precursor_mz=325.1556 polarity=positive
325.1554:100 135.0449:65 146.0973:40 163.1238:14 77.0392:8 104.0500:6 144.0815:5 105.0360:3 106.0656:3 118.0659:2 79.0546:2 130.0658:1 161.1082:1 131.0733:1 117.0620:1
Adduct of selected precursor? [M+H]+. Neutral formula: C19H20N2O3. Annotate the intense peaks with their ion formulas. 163.1238 C10H15N2+; 146.0973 C10H12N+; 135.0449 C8H7O2+; 104.0500 C7H6N+; 77.0392 C6H5+. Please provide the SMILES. O=C(Cc1ccc2c(c1)OCO2)NC1CCN(c2ccccc2)C1. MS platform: Bruker timsTOF Pro 2. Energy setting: stepped 20/40/60 eV. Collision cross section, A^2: 181.1.
